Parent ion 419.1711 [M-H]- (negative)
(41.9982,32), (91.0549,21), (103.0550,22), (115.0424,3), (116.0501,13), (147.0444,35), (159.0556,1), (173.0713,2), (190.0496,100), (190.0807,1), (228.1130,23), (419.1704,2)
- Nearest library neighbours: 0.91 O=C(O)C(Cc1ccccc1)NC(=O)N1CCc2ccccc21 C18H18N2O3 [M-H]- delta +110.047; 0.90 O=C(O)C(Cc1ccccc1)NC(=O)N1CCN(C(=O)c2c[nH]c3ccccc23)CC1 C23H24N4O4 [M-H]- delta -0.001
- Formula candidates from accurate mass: C12H25F4N8O2P (+2.3 ppm), C23H24N4O4 (-3.3 ppm), C13H28ClF3N8S (-3.5 ppm); 75 CHNOPSFCl formulas within 5 ppm
- State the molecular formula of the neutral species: C23H24N4O4
- Fragment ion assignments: 228.1130 C13H14N3O-; 147.0444 C9H7O2-; 116.0501 C8H6N-; 103.0550 C8H7-; 91.0549 C7H7-; 41.9982 CNO-
- Structurally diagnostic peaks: 41.9982 = cyanate
- What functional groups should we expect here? carboxylic acid, amide, urea, benzene ring, indole, piperazine
- Which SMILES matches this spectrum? O=C(O)C(Cc1ccccc1)NC(=O)N1CCN(C(=O)c2cc3ccccc3[nH]2)CC1
- Instrument: Orbitrap ID-X, MSn scans merged into one pseudo-MS2
- Energy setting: merged NCE 20/30/40/60
